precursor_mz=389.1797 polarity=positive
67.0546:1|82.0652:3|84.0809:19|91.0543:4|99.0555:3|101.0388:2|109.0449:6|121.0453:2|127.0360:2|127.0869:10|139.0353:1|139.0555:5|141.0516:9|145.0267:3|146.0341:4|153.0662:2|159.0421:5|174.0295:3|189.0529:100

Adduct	[M+H]+
Neutral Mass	388.1722
Formula	C17H23F3N4O3
Fragments	189.0529 C9H8F3O+, 159.0421 C8H6F3+, 141.0516 C8H7F2+, 127.0869 C6H11N2O+, 84.0809 C5H10N+
Groups	methoxy, urea, benzene ring, piperidine, trifluoromethyl
Smiles	CNC(=O)NC1CCN(C(=O)NCc2ccc(OC)cc2C(F)(F)F)CC1
Name	N-{[4-methoxy-2-(trifluoromethyl)phenyl]methyl}-4-[(methylcarbamoyl)amino]piperidine-1-carboxamide
Instrument	Bruker timsTOF Pro 2
Collision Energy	60 eV
Ccs	186.4
